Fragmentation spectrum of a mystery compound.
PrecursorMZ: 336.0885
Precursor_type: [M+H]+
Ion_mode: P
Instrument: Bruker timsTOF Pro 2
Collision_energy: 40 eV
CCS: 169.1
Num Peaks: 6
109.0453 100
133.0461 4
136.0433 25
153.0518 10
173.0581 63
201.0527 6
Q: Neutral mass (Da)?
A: 335.0803
Q: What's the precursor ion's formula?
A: C14H17F3NO3S+
Q: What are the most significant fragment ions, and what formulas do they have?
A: 201.0527 C10H8F3O+; 173.0581 C9H8F3+; 136.0433 C4H10NO2S+
Q: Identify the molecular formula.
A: C14H16F3NO3S
Q: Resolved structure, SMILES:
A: O=C(CC(c1ccccc1)C(F)(F)F)NC1CCS(=O)(=O)C1
